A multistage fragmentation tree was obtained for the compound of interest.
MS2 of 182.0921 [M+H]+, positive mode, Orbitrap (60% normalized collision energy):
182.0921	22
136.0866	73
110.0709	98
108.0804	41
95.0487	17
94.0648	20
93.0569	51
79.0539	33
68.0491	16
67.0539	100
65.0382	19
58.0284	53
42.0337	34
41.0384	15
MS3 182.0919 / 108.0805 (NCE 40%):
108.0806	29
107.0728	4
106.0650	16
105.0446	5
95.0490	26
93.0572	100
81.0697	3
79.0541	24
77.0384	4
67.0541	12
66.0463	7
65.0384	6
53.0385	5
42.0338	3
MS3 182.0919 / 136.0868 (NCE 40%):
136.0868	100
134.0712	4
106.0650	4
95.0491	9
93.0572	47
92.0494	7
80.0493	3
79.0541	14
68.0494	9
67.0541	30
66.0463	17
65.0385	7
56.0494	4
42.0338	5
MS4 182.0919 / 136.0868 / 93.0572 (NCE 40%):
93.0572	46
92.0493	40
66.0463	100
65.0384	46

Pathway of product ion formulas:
C8H12N3O2+, minus CH2O2 gives C7H10N3+, minus CH3N2 gives C6H7N+
FORMULA: C8H11N3O2
SMILES: Cn1nnc2c1CC(C(=O)O)CC2
